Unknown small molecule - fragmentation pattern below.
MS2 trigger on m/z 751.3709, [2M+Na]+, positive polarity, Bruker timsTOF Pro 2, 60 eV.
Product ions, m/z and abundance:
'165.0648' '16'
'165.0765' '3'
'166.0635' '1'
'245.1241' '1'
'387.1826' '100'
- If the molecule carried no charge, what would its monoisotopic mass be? 364.1911
- The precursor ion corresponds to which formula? C36H50F2N8NaO6+
- Which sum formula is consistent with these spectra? C18H25FN4O3
- Name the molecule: N1-{[ethyl(methyl)carbamoyl]methyl}-N4-(4-fluorophenyl)piperidine-1,4-dicarboxamide
- Canonical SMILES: O=C(Nc1ccc(F)cc1)C1CCN(C(=O)NCC(=O)N(C)CC)CC1
